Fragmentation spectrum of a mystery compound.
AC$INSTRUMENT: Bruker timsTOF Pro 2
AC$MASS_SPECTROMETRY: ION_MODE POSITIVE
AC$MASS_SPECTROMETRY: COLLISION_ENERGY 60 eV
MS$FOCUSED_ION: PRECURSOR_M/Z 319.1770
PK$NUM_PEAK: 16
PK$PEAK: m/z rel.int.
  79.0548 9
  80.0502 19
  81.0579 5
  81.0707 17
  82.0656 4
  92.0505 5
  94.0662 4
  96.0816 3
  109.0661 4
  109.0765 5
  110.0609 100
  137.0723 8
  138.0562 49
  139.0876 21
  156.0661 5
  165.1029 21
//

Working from [M+H]+: M = 319.1770 - 1.0073 = 318.1697 Da.
Formula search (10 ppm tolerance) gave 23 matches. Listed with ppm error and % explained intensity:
C9H22N10OS -0.5 ppm, 100%
C16H22N4O3 +1.7 ppm, 100%
C13H23FN4O4 -1.9 ppm, 100%
C14H27N2O4P -3.5 ppm, 100%
C11H23ClN8O +4.4 ppm, 100%
Candidate C16H22N4O3 preferred (+1.7 ppm, RDBE 8); candidates such as C9H22N10OS achieve the same coverage only with more heteroatom kinds.
Product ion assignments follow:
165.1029 C9H13N2O+, loss of C7H10N2O2
139.0876 C7H11N2O+, loss of C9H12N2O2
138.0562 C7H8NO2+, loss of C9H15N3O
137.0723 C7H9N2O+, loss of C9H14N2O2
110.0609 C6H8NO+, loss of C10H15N3O2
92.0505 C6H6N+, loss of C10H17N3O3
81.0707 C6H9+, loss of C10H14N4O3
80.0502 C5H6N+, loss of C11H17N3O3
79.0548 C6H7+, loss of C10H16N4O3
Taken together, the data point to CCCc1nc(C(=O)N2CCCC(c3nnc(C)o3)C2C)co1 (C16H22N4O3).
